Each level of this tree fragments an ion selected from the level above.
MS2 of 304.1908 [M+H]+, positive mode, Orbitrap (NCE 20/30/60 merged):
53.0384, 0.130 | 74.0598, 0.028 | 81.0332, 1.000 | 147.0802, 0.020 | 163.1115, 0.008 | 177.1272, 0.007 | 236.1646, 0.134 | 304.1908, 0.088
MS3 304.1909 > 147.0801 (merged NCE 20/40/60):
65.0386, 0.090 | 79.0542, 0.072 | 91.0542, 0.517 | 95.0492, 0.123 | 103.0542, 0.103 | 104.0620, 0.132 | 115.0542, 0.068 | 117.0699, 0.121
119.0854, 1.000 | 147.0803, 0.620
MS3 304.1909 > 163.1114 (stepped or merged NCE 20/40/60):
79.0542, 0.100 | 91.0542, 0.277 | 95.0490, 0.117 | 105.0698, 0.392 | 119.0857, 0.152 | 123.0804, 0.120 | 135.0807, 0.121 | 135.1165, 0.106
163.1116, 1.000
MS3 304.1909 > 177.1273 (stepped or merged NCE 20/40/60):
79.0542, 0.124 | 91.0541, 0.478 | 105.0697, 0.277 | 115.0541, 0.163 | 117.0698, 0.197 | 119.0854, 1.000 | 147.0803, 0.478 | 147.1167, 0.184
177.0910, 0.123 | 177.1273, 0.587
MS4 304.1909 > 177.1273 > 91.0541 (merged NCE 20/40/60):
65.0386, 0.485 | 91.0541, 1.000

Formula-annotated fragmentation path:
C18H26NO3+ -(C8H15NO2)-> C10H11O+
C18H26NO3+ -(C7H11NO2)-> C11H15O+
C18H26NO3+ -(C6H9NO2)-> C12H17O+ -(C5H10O)-> C7H7+
Which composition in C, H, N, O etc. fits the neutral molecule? C18H25NO3. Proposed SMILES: O(CC(O)CNCc1ccco1)c1cc(C)ccc1C(C)C. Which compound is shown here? 1-[(2-furylmethyl)amino]-3-(2-isopropyl-5-methylphenoxy)-2-propanol.
